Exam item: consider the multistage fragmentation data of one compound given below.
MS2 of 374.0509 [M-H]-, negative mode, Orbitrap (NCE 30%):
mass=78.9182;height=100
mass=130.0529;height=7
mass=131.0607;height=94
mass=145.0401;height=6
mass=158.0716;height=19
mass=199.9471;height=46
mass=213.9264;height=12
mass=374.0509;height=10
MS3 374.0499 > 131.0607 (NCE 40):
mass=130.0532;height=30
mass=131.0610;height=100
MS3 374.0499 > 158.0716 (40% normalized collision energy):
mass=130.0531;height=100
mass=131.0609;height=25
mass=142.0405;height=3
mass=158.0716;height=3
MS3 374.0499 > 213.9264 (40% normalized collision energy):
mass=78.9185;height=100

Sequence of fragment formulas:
C17H17BrN3O2- -(C9H10BrNO2)-> C8H7N2-
C17H17BrN3O2- -(C8H9BrO2)-> C9H8N3-
Best-fit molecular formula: C17H18BrN3O2. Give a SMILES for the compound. c1cccc2[nH]c(CNCc3cc(Br)cc(OC)c3OC)nc12.
